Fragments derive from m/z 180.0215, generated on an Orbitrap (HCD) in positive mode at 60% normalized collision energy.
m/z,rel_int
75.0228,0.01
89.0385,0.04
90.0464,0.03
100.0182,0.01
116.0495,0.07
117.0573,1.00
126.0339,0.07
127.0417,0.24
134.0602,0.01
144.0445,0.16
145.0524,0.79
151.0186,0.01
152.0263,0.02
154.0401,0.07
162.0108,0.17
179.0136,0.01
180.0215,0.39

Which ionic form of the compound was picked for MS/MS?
[M+H]+
Assigned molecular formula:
C9H6ClNO
SMILES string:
Oc1ccc(Cl)c2cccnc12
Q: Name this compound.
5-CHLORO-8-HYDROXYQUINOLINE
